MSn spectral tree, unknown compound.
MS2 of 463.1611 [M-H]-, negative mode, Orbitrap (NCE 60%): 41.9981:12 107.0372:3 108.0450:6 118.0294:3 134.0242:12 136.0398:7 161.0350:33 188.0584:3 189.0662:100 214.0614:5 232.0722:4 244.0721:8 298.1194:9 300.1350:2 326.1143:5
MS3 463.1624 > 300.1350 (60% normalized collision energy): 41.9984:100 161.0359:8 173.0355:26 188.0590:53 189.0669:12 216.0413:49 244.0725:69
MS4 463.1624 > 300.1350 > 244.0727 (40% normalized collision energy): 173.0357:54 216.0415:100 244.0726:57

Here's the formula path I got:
C24H23N4O6- -(C8H5NO3)-> C16H18N3O3- -(C4H8)-> C12H10N3O3-
{"formula": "C24H24N4O6", "smiles": "c1c(C(=O)N2CCC(C(=O)Nc3ccc4c(c3)OCO4)CC2)ccc2c(=O)n(CC)c(=O)[nH]c12"}
